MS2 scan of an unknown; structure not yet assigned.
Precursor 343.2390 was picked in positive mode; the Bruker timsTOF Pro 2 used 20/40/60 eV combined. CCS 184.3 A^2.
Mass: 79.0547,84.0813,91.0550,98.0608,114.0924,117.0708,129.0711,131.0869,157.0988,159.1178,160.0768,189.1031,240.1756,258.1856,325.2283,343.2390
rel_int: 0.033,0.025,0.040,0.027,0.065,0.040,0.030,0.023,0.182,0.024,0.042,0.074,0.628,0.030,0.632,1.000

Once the [M+H]+ adduct is accounted for, M = 343.2390 - 1.0073 = 342.2317 Da.
Q: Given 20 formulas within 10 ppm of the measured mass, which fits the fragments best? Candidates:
C11H31FN8OS -2.4 ppm, 82%
C21H30N2O2 +2.9 ppm, 100%
C11H28F2N8O2 +4.1 ppm, 76%
C14H27FN8O +7.4 ppm, 83%
Going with C21H30N2O2 here - most fragments fit it, +2.9 ppm off, RDBE 8.
Breaking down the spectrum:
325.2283 C21H29N2O+, loss of water (H2O)
258.1856 C17H24NO+, loss of C4H7NO
240.1756 C17H22N+, loss of C4H9NO2
189.1031 C11H13N2O+, loss of C10H18O
129.0711 C10H9+, loss of C11H22N2O2
117.0708 C9H9+, loss of C12H22N2O2
114.0924 C6H12NO+, loss of C15H19NO
91.0550 C7H7+, loss of C14H24N2O2
79.0547 C6H7+, loss of C15H24N2O2
Rough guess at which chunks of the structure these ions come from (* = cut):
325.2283 *C1(CN2CCCC(N3CCCC3=O)C2)C2C3CC4C5CC(C42)C1C53
258.1856 *C1CCCN(CC2(O)C3C4CC5C6CC(C53)C2C64)C1
240.1756 *C1CCCN(CC2(*)C3C4CC5C6CC(C53)C2C64)C1
129.0711 *C1C2CC3C4CC(C(*)C24)C13
Name: 1-[1-({4-hydroxypentacyclo[6.3.0.0^{2,6}.0^{3,10}.0^{5,9}]undecan-4-yl}methyl)piperidin-3-yl]pyrrolidin-2-one; Formula: C21H30N2O2; SMILES: C1(N2CCCC2=O)CCCN(CC2(O)C3C4CC5C6CC(C53)C2C64)C1
